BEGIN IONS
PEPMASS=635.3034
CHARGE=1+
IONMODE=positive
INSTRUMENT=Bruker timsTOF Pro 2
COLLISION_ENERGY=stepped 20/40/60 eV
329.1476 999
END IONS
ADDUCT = [2M+Na]+
FORMULA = C16H22N2O4
